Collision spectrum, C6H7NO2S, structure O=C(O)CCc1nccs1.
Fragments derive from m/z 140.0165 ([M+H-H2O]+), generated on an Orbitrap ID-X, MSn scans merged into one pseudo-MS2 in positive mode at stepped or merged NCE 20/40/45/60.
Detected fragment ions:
x=54.0337 y=10, x=57.9871 y=12, x=58.9948 y=48, x=98.0057 y=28 C4H4NS+, x=112.0213 y=100 C5H6NS+, x=140.0162 y=75 C6H6NOS+.
